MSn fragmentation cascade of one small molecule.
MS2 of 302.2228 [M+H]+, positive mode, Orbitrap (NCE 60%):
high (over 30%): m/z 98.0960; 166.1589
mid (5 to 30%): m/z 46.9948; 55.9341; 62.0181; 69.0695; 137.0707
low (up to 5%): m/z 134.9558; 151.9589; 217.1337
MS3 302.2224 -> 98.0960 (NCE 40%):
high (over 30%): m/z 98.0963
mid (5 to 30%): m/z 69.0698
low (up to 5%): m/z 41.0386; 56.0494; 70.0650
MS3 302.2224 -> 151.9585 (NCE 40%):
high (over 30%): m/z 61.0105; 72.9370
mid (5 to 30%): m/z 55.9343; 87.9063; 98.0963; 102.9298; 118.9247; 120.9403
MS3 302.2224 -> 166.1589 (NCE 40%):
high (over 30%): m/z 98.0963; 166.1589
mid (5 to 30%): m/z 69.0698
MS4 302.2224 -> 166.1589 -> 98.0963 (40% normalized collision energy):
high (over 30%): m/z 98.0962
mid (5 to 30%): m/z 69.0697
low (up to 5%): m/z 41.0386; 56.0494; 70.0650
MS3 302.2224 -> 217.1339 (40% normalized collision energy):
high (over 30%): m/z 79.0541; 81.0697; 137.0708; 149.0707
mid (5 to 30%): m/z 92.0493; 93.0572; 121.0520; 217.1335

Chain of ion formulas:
C18H28N3O+ -(C12H16N2O)-> C6H12N+
C18H28N3O+ -(C7H8N2O)-> C11H20N+ -(C5H8)-> C6H12N+
C18H28N3O+ -(C5H11N)-> C13H17N2O+
Formula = C18H27N3O
Smiles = O=c1ccc(C2CC2)nn1CC1CCN(C2CCCC2)CC1
